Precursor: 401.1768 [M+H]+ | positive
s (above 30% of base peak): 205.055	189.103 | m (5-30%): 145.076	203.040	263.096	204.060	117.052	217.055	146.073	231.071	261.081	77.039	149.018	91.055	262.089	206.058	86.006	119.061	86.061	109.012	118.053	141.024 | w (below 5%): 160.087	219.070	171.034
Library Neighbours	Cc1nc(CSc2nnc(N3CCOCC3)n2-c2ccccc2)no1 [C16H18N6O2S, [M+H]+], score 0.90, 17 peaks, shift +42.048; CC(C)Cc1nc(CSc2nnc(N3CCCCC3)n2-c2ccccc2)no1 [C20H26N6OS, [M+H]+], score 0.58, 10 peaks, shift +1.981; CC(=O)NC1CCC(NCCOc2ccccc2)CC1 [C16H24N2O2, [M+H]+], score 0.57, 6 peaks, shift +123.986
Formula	C19H24N6O2S
Rdbe	11
Smiles	c1ccccc1-n1c(SCc2noc(C(C)(C)C)n2)nnc1N1CCOCC1
Name	4-(5-{[(5-tert-butyl-1,2,4-oxadiazol-3-yl)methyl]sulfanyl}-4-phenyl-4H-1,2,4-triazol-3-yl)morpholine
Instrument	Bruker timsTOF Pro 2
Collision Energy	60 eV
Ccs	197.7
